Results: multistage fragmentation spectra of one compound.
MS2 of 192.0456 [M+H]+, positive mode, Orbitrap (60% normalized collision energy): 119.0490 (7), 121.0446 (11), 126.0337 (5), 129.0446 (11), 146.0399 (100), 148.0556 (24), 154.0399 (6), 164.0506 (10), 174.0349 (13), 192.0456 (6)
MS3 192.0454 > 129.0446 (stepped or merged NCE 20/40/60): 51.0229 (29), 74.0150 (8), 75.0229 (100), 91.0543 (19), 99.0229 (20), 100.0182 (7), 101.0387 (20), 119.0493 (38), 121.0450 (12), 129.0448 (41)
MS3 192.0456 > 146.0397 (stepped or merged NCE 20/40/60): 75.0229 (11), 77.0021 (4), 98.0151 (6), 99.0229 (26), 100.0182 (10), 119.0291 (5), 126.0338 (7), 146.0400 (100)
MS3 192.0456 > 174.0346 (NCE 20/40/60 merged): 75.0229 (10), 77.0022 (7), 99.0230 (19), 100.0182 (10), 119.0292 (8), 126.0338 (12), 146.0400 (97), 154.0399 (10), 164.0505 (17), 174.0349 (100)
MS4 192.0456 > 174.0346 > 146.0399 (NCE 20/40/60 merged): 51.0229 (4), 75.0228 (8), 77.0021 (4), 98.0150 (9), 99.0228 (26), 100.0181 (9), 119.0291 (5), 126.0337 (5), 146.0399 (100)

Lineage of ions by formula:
C10H7FNO2+ -(CH2O2)-> C9H5FN+
C10H7FNO2+ -(H2O)-> C10H5FNO+ -(CO)-> C9H5FN+
What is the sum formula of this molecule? C10H6FNO2. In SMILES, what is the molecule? c1cc2c(F)ccc(C(=O)O)c2cn1.
